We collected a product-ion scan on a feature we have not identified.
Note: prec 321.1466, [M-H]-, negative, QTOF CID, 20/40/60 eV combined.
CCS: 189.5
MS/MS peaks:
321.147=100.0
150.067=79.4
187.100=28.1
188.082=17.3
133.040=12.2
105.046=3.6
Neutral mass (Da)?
322.1542
Precursor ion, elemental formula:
C17H17N6O-
For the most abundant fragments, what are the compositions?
187.100 C10H11N4-; 150.067 C7H8N3O-; 133.040 C7H5N2O-
Ion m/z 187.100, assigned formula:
C10H11N4-
What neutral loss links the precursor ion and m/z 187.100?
C7H6N2O
State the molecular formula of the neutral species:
C17H18N6O
Rings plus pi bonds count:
12
Detected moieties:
amide, benzene ring, pyrimidine
Proposed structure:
Cc1nc(C(NC(=O)CCc2ccncn2)c2ccccc2)n[nH]1
